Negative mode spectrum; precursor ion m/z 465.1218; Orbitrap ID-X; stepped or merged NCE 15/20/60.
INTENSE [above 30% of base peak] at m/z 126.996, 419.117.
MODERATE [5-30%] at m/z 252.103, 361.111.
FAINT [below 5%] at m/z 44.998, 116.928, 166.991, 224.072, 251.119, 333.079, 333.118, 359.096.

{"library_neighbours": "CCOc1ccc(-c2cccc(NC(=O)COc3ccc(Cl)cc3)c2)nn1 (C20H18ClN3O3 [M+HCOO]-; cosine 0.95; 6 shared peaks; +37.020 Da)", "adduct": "[M+HCOO]-", "candidate_formulas": "C24H21ClN2O3 (-1.1 ppm), C16H24F4O6S (+1.5 ppm), C19H30Cl2N2S2 (+2.0 ppm), C9H22ClF5N8OS (-2.4 ppm); 112 CHNOPSFCl formulas within 5 ppm", "formula": "C24H21ClN2O3", "smiles": "c1cc(NC(=O)COc2ccc(Cl)cc2)cc2c1CCCN2C(=O)c1ccccc1"}
